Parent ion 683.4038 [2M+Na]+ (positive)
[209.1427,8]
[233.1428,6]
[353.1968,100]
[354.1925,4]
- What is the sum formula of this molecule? C18H26N4O2
- Please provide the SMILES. COC1CN(CCOc2cc(C)ccc2C)CC1c1cn(C)nn1
- Which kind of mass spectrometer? Bruker timsTOF Pro 2
- Collision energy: 60 eV
- Collision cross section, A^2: 242.3
